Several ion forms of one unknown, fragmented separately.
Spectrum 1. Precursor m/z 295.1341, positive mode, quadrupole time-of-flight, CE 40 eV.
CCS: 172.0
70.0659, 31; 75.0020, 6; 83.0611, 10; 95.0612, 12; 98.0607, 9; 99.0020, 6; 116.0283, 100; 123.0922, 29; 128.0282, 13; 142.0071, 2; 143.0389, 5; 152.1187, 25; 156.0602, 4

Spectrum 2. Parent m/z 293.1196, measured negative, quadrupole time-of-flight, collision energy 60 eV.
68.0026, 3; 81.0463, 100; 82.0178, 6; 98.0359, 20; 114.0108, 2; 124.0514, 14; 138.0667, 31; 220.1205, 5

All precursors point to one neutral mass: 294.1268 from 295.1341 as [M+H]+, 294.1269 from 293.1196 as [M-H]-.
{"formula": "C12H18N6OS", "fragments": "from the [M-H]- precursor, 81.0463 C4H5N2-", "smiles": "Cc1cnn(CC(C)NCC(=O)Nc2nnc(C)s2)c1"}
